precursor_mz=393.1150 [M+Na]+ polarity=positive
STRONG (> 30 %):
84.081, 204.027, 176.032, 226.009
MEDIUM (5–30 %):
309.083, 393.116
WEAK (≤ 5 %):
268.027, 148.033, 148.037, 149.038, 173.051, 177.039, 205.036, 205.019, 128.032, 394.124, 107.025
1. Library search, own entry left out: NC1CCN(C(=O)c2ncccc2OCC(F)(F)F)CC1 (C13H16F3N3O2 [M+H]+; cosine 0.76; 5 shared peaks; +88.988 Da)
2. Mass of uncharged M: 370.1253
3. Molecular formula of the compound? C16H17F3N4O3
4. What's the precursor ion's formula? C16H17F3N4NaO3+
5. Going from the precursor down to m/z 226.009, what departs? C8H13N3O
6. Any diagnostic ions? 84.081 = tetrahydropyridinium (piperidine type)
7. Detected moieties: amide, pyridine, piperidine, trifluoromethyl
8. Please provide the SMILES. Cc1nc(C2CCCCN2C(=O)Cn2cccc(C(F)(F)F)c2=O)no1
9. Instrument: Bruker timsTOF Pro 2
10. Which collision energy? 40 eV
11. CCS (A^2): 180.0
